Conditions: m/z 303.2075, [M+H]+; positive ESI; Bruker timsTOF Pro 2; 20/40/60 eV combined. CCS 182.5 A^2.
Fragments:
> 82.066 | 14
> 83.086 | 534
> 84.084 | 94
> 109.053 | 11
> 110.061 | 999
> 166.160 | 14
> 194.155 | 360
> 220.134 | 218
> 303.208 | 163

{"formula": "C18H26N2O2", "fragments": "194.155 C12H20NO+; 110.061 C6H8NO+; 83.086 C6H11+", "smiles": "Cc1cnccc1OC1CCN(C(=O)C(C)(C)C2CC2)CC1"}
